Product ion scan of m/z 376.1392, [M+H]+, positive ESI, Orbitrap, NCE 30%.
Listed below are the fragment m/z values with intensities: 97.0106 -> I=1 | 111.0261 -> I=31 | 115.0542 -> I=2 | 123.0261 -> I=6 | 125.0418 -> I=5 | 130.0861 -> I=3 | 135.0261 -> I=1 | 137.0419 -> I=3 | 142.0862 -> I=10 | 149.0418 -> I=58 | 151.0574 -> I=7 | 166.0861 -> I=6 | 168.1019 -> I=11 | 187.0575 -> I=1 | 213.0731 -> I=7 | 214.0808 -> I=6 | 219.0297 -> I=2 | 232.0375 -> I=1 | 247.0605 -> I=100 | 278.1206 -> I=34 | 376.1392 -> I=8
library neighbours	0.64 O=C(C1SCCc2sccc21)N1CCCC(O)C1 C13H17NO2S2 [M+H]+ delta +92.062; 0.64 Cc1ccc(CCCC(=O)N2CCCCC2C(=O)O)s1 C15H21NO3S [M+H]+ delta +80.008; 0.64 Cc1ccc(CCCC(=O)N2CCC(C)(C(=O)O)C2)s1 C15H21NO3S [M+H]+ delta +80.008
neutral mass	375.1327
formula	C20H25NO2S2
fragments	278.1206 C15H20NO2S+, 247.0605 C14H15S2+, 149.0418 C9H9S+
class	Piperidines / Piperidinecarboxylic acids and derivatives
groups	carboxylic acid, tertiary amine, piperidine, thiophene
smiles	Cc1ccsc1C(=CCCN1CCCC(C(=O)O)C1)c1sccc1C
name	tiagabine
